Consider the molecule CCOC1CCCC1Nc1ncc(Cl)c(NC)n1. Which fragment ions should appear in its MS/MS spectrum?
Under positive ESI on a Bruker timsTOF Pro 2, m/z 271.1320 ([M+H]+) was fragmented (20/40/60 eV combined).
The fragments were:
faint: m/z 171.0436; 101.9984; 90.0111; 197.0591; 67.0549
moderate: m/z 183.0435; 117.0219; 142.0170
intense: m/z 225.0907; 159.0436; 271.1322
